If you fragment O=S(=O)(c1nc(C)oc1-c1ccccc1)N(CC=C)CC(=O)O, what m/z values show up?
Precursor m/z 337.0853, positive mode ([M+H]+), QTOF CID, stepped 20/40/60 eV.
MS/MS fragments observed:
77.039 29 C6H5+
89.039 25
105.034 89
115.055 9
129.070 12
145.065 11
158.061 15 C10H8NO+
160.077 10 C10H10NO+
222.022 27 C10H8NO3S+
251.049 10 C11H11N2O3S+
291.080 100 C14H15N2O3S+
337.086 29 C15H17N2O5S+
